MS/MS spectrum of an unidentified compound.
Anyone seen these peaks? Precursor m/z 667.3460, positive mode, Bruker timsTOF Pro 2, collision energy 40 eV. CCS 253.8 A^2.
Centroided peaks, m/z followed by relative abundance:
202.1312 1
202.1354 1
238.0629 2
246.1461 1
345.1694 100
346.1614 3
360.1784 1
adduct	[2M+Na]+
formula	C19H22N4O
smiles	Cc1cc(C)n(CC2CCCN2C(=O)c2cc3ccccc3[nH]2)n1
